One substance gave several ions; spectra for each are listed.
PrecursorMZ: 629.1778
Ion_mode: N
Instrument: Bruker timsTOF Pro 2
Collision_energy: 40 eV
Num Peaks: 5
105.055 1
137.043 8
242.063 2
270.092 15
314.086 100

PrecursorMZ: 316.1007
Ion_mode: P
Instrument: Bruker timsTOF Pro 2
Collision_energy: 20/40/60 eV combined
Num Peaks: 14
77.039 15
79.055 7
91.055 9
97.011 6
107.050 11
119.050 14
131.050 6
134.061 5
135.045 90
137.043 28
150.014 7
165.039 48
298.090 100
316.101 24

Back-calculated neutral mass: 315.0925 from 629.1778 as [2M-H]-, 315.0934 from 316.1007 as [M+H]+.
Question: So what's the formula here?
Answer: C17H17NO3S
Question: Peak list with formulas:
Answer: from the [M+H]+ precursor, 298.090 C17H16NO2S+; 165.039 C9H9OS+; 137.043 C8H9S+; 135.045 C8H7O2+; 77.039 C6H5+
Question: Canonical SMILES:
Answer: Cc1ccsc1C1CC1C(=O)NCc1cccc(C(=O)O)c1
Question: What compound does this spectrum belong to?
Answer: 3-({[2-(3-methylthiophen-2-yl)cyclopropyl]formamido}methyl)benzoic acid
